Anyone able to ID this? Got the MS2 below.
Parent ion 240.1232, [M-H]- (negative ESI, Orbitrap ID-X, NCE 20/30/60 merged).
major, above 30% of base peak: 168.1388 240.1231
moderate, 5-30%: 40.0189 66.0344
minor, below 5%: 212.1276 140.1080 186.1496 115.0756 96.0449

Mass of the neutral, [M-H]- basis: 240.1232 + 1.0073 = 241.1305 Da
At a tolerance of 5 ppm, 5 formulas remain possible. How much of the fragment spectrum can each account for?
C6H20N5O3P +0.4 ppm, 16%
C13H20FNS +1.8 ppm, 17%
C10H21F2NOS -3.0 ppm, 87%
C12H19NO4 -3.9 ppm, 98%
Alternative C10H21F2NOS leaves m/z 115.0756 unexplained; C12H19NO4 annotates it as C6H11O2-.
C12H19NO4 accounts for the largest share of fragment intensity and is selected (-3.9 ppm, RDBE 4).
What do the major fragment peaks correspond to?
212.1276 C11H18NO3-, loss of carbon monoxide (CO)
168.1388 C10H18NO-, loss of C2O3
140.1080 C8H14NO-, loss of C4H4O3
66.0344 C4H4N-, loss of C8H14O4
40.0189 C2H2N-, loss of C10H16O4
Match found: C12H19NO4 / CCC(C)(C)C(=O)C(=O)N1CCCC1C(=O)O
